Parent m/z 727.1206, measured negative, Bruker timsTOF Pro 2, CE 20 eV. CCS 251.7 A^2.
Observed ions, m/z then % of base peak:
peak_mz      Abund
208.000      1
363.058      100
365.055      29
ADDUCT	[2M-H]-
NEUTRAL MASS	364.0648
FORMULA	C17H17ClN2O3S
RDBE	10
SMILES	Cc1nc(-c2ccc(Cl)cc2)sc1C(=O)N1CCCC(C(=O)O)C1
NAME	1-[2-(4-chlorophenyl)-4-methyl-1,3-thiazole-5-carbonyl]piperidine-3-carboxylic acid
